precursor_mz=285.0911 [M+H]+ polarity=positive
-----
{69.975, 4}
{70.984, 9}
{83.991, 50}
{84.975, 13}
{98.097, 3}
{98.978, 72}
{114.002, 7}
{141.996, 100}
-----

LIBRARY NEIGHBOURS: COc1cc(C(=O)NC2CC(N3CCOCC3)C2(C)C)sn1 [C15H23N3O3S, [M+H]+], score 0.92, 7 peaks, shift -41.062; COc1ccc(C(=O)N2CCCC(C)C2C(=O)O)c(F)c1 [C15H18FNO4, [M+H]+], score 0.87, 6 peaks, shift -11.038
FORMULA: C12H16N2O4S
SMILES: O=C(c1sc(C)nc1C)N1CCOCC1CC(=O)O
NAME: 2-[4-(2,4-dimethyl-1,3-thiazole-5-carbonyl)morpholin-3-yl]acetic acid
INSTRUMENT: Bruker timsTOF Pro 2
COLLISION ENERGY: 60 eV
CCS: 161.6
